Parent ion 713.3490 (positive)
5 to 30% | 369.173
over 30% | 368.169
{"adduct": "[2M+Na]+", "neutral_mass": "345.1801", "formula": "C17H23N5O3", "fragments": "368.169 C17H23N5NaO3+", "rdbe": "9", "instrument": "Bruker timsTOF Pro 2", "collision_energy": "20 eV", "ccs": "261.9"}
